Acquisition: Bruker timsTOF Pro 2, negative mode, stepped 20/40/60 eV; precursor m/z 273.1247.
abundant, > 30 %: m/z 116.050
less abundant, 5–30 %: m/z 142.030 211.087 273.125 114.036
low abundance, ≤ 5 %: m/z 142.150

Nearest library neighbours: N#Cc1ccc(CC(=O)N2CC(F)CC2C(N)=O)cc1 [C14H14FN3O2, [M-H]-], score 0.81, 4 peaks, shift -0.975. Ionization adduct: [M-H]-. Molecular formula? C15H18N2O3. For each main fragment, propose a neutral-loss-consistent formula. 211.087 C13H11N2O-, 142.030 C9H4NO-, 116.050 C8H6N-, 114.036 C8H4N-. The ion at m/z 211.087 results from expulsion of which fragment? C2H6O2. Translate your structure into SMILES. COC1CC(CO)N(C(=O)Cc2ccc(C#N)cc2)C1.
